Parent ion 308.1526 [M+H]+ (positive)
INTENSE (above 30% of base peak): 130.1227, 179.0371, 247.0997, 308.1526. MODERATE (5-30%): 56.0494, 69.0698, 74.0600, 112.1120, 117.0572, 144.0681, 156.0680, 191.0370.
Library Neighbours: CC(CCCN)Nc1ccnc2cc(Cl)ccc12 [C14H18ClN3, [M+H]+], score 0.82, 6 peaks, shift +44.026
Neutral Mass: 307.1451
Formula: C16H22ClN3O
Smiles: N(c1ccnc2cc(Cl)ccc12)C(C)CCCNCCO
Name: Cletoquine
Instrument: Orbitrap ID-X, MSn scans merged into one pseudo-MS2
Collision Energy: NCE 20/30/40/45/60 merged
